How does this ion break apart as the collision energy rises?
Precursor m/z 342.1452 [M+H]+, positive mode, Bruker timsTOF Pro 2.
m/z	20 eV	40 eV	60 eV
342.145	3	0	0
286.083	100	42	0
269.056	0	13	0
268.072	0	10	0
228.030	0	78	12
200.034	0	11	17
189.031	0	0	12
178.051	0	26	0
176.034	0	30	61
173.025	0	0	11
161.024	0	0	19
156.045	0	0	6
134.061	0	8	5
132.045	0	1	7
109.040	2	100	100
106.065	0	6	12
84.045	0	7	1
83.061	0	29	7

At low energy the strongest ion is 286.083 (C14H12N3O4+), but at high energy 109.040 (C5H5N2O+) outgrows it.
Formula	C18H19N3O4
Smiles	Cc1nn(C(C)(C)C)cc1C(=O)Nc1ccc2oc(C(=O)O)cc2c1
